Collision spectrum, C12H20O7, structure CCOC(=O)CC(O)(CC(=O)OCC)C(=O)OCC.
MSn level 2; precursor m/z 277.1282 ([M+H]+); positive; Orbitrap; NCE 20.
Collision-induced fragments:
105.0179 (2), 129.0178 (4, C5H5O4+), 133.0491 (7, C5H9O4+), 157.0491 (100, C7H9O4+), 185.0441 (2, C8H9O5+)
